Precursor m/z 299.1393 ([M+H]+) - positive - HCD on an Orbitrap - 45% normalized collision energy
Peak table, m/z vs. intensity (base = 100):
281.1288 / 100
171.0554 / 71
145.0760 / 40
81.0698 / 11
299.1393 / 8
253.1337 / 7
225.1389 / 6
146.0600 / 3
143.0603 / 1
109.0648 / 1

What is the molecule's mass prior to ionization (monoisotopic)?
298.1317
Parent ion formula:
C17H19N2O3+
Formula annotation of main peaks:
281.1288 C17H17N2O2+, 171.0554 C10H7N2O+, 145.0760 C9H9N2+
Neutral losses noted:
H2O (water) to 281.1288
Suggest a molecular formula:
C17H18N2O3
Annotated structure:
c1nc2ccccc2cc1NC(=O)C1CCCCC1C(=O)O
